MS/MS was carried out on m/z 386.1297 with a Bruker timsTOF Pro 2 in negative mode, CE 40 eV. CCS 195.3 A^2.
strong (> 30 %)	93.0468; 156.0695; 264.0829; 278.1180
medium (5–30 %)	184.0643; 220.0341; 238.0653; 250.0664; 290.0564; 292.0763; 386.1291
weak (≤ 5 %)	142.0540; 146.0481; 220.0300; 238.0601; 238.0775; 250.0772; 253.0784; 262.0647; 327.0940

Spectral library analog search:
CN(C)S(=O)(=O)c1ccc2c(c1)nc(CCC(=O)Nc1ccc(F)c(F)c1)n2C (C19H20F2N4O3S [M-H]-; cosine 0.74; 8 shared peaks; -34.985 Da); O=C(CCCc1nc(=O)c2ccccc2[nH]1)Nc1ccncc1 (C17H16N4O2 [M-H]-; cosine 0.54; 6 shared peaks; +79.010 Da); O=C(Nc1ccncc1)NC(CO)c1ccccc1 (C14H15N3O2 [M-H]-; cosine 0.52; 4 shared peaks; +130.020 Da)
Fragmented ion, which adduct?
[M-H]-
Possible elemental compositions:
C18H21N5O3S (+1.2 ppm), C13H21F4N5O2S (+4.6 ppm), C17H20F3N3O4 (-9.3 ppm); 111 CHNOPSFCl formulas within 10 ppm
Which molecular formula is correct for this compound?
C18H21N5O3S
Identify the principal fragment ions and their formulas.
292.0763 C13H14N3O3S-; 264.0829 C12H14N3O2S-; 262.0647 C12H12N3O2S-; 250.0664 C11H12N3O2S-; 238.0653 C10H12N3O2S-; 93.0468 C5H5N2-
Which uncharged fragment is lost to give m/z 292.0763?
C5H6N2
What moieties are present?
amide; sulfonamide; benzene ring; pyridine; imidazole
Which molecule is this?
3-[5-(dimethylsulfamoyl)-1-methyl-1H-1,3-benzodiazol-2-yl]-N-(pyridin-3-yl)propanamide
Inferred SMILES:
n1(C)c(CCC(=O)Nc2cccnc2)nc2cc(S(=O)(=O)N(C)C)ccc21
